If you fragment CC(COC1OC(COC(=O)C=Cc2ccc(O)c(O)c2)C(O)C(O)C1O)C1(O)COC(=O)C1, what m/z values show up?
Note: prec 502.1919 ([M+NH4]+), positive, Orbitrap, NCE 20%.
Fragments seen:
below 5%: [143.0706 [C7H11O3+],161.0810 [C7H13O4+],307.0819 [C15H15O7+]]
5-30%: [147.0443 [C9H7O2+],181.0501 [C9H9O4+],325.0925 [C15H17O8+]]
above 30% of base peak: [163.0392 [C9H7O3+]]
